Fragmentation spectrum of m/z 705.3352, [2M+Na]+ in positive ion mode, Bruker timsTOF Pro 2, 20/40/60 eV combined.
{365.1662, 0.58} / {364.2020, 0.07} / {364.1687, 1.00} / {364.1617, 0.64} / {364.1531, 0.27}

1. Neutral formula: C19H23N3O3
2. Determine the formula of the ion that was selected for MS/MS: C38H46N6NaO6+
3. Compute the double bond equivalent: 10
